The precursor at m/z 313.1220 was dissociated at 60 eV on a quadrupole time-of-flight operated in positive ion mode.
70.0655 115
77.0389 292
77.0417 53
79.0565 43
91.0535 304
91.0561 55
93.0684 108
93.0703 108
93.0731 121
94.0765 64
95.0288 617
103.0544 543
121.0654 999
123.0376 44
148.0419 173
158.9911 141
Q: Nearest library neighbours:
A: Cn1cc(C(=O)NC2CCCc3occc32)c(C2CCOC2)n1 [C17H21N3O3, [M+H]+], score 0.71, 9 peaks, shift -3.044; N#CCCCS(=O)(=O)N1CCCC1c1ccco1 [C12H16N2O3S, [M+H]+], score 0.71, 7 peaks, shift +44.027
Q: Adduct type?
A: [M+H]+
Q: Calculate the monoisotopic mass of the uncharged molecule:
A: 312.1144
Q: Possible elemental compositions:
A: C14H17F5O2 (-0.5 ppm), C14H20N2O4S (+1.1 ppm), C13H22ClFO5 (+2.4 ppm); 51 CHNOPSFCl formulas within 10 ppm
Q: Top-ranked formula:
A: C14H20N2O4S
Q: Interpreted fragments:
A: 121.0654 C8H9O+; 103.0544 C8H7+; 91.0535 C7H7+
Q: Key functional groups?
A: amide, sulfonamide, pyrrolidine, furan
Q: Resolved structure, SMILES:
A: CS(=O)(=O)N1CCCC1C(=O)NC1CCCc2occc21
